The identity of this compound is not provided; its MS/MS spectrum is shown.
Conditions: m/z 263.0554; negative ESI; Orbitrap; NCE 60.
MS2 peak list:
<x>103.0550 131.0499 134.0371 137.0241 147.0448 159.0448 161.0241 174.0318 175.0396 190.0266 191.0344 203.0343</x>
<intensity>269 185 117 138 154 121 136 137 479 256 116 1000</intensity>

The [M-H]- assignment implies a neutral mass of 263.0554 + 1.0073 = 264.0627 Da.
The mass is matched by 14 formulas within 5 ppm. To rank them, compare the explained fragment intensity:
C7H13N4O5P +1.2 ppm, 100%
C5H15F2N4O2PS +2.0 ppm, 100%
C13H12O6 -2.7 ppm, 100%
Result: C13H12O6 (-2.7 ppm, RDBE 8). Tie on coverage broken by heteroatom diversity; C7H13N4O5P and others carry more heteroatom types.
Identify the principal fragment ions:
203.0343 C11H7O4-, loss of C2H4O2
190.0266 C10H6O4-, loss of C3H5O2
175.0396 C10H7O3-, loss of C3H4O3
174.0318 C10H6O3-, loss of C3H5O3
161.0241 C9H5O3-, loss of C4H6O3
159.0448 C10H7O2-, loss of C3H4O4
147.0448 C9H7O2-, loss of C4H4O4
134.0371 C8H6O2-, loss of C5H5O4
131.0499 C9H7O-, loss of C4H4O5
The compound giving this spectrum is Penialidin F, C13H12O6, SMILES CC1(O)Cc2oc3cc(O)c(O)cc3c(=O)c2CO1.
How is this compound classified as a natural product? Polyketides > Chromanes
